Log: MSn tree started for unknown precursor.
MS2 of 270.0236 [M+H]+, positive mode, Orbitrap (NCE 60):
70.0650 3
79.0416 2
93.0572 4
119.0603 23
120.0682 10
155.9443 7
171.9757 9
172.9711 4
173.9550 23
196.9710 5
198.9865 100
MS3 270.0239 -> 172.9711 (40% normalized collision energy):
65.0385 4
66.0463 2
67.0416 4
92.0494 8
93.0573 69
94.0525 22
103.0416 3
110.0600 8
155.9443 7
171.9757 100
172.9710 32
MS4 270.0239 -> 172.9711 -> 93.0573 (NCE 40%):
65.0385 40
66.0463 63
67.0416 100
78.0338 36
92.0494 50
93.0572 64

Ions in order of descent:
C10H13BrN3O+ -(C5H7NO)-> C5H6BrN2+
1. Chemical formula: C10H12BrN3O
2. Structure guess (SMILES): CC1C(=O)NCCN1c1ccc(Br)cn1
